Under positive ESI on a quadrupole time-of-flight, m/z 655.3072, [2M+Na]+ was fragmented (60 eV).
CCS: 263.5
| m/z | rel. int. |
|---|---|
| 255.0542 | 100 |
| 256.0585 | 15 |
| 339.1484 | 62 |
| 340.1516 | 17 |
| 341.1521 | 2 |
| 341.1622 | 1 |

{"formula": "C18H21FN2O2", "fragments": "339.1484 C18H21FN2NaO2+; 255.0542 C12H9FN2NaO2+", "groups": "amide, benzene ring, pyridine, aryl fluoride", "smiles": "Cc1cc(F)cc2c(=O)c(C(=O)N3CC(C)(C)C3(C)C)c[nH]c12"}
